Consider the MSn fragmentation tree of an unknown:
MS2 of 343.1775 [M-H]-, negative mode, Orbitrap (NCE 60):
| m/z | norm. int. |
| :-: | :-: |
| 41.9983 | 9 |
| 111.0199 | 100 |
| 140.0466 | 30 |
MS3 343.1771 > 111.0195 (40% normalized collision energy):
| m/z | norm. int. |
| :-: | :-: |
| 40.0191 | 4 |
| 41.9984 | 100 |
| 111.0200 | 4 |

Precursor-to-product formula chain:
C18H23N4O3- -(C14H20N2O)-> C4H3N2O2-
State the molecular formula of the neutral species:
C18H24N4O3
What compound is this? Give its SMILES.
CCc1ccc(C(NC(=O)N2CC3(C2)NC(=O)NC3=O)C(C)C)cc1
